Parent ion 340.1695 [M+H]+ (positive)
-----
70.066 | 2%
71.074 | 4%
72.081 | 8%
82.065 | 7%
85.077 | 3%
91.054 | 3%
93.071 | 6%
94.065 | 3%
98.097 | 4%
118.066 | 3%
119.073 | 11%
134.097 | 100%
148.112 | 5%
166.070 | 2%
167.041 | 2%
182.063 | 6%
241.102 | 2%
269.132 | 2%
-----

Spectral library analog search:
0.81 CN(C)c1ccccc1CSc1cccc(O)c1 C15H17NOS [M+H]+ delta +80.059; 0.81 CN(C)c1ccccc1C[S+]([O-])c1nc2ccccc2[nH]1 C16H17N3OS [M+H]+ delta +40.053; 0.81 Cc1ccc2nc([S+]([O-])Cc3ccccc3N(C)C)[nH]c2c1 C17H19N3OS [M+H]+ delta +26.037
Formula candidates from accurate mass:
C16H22F5NO (+0.2 ppm), C16H25N3O3S (+1.7 ppm), C13H26FN3O4S (-1.7 ppm), C17H18FN7 (+4.3 ppm); 41 CHNOPSFCl formulas within 10 ppm
Proposed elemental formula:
C16H25N3O3S
Q: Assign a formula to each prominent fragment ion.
134.097 C9H12N+; 119.073 C8H9N+; 72.081 C4H10N+
Count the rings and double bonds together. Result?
6
Compound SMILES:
CCC1C(=O)NCCCN1S(=O)(=O)c1ccc(C)c(N(C)C)c1
MS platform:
Bruker timsTOF Pro 2
Which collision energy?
40 eV
CCS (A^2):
177.8
